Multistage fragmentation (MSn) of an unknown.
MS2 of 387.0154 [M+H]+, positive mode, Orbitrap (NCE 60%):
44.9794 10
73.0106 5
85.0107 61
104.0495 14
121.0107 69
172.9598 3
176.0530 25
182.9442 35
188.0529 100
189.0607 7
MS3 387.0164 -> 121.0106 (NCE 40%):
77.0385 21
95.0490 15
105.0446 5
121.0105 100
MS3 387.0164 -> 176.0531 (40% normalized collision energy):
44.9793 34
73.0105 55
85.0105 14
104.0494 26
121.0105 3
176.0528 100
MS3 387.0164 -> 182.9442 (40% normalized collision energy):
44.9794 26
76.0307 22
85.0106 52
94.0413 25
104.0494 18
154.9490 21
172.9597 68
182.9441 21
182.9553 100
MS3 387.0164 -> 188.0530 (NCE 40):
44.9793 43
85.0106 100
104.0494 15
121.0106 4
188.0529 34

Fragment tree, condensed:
C18H16BrN2OS+ -(C8H6BrNO)-> C10H10NS+
C18H16BrN2OS+ -(C11H12N2S)-> C7H4BrO+
C18H16BrN2OS+ -(C7H6BrNO)-> C11H10NS+
- What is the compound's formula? C18H15BrN2OS
- Proposed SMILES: c1cccc(-c2nc(C)c(CNC(=O)c3cccc(Br)c3)s2)c1
